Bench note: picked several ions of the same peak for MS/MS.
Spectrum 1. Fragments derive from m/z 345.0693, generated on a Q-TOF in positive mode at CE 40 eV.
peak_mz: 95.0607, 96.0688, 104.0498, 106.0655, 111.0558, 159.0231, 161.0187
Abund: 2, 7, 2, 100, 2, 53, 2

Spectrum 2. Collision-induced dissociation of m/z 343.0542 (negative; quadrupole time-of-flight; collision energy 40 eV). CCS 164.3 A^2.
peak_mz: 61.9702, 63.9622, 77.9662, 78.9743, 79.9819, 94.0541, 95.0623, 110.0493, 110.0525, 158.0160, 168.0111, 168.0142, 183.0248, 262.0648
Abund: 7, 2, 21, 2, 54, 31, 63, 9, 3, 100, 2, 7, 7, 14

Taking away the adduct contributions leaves 344.0620 from 345.0693 as [M+H]+, 344.0615 from 343.0542 as [M-H]-.
formula: C12H16N4O4S2
fragments: from the [M-H]- precursor, 158.0160 C5H6N2O2S-, 95.0623 C5H7N2-, 94.0541 C5H6N2-, 79.9819 H2NO2S-, 77.9662 NO2S-
smiles: Cc1n[nH]c(C)c1S(=O)(=O)Nc1ccc(CS(N)(=O)=O)cc1
